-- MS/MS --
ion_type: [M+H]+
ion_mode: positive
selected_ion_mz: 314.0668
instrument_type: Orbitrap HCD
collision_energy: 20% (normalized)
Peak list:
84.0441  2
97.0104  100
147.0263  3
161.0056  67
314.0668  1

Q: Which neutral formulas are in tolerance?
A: C17H15NOS2 (+0.1 ppm), C11H14F3NO4S (-0.1 ppm), C12H8ClN9 (+1.3 ppm); 30 CHNOPSFCl formulas within 5 ppm
Q: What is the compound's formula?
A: C17H15NOS2
Q: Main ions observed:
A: 161.0056 C9H5OS+; 97.0104 C5H5S+
Q: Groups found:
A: amide; benzene ring; thiophene
Q: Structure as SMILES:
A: O=C(c1cc2ccccc2s1)N(Cc1ccsc1)C1CC1
